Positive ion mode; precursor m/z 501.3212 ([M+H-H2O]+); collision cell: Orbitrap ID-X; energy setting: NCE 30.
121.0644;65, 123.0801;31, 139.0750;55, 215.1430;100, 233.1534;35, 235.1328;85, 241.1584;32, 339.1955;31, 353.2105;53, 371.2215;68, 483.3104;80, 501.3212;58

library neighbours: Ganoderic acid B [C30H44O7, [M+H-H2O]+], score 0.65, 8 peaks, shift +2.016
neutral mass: 518.3244
formula: C30H46O7
fragments: 483.3104 C30H43O5+; 371.2215 C23H31O4+; 235.1328 C14H19O3+; 215.1430 C15H19O+; 121.0644 C8H9O+
class: Prenol lipids
smiles: CC(CC(=O)CC(C)C1CC(O)C2(C)C3=C(C(=O)CC12C)C1(C)CCC(O)C(C)(C)C1CC3O)C(=O)O
name: Ganoderic Acid C2
main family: Ganodermataceae
